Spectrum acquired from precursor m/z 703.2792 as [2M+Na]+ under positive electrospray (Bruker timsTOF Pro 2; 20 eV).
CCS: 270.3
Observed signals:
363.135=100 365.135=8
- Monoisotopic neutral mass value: 340.1457
- Which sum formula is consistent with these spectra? C16H24N2O4S
